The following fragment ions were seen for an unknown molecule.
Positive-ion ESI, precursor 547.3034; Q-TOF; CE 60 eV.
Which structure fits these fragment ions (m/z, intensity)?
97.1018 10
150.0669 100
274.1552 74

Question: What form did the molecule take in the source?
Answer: [2M+H]+
Question: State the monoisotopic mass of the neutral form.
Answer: 273.1477
Question: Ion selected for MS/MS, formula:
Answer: C30H39N6O4+
Question: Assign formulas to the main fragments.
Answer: 274.1552 C15H20N3O2+, 150.0669 C7H8N3O+, 97.1018 C7H13+
Question: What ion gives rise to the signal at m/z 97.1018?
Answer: C7H13+
Question: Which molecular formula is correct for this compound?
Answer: C15H19N3O2
Question: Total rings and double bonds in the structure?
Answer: 8
Question: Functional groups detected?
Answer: amide; benzene ring; imidazole
Question: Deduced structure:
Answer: O=C(CC1CCCCC1)Nc1ccc2[nH]c(=O)[nH]c2c1
